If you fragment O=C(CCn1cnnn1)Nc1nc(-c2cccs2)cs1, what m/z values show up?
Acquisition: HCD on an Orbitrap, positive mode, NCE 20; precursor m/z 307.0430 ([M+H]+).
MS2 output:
strong (>30%): 183.0045 195.0045 207.9998 208.9839 219.0047 279.0371
medium (5-30%): 72.0443 207.0046 225.0264 236.0312 250.0102 262.0103 264.0261
weak (<5%): 55.0178 140.9828 165.9781
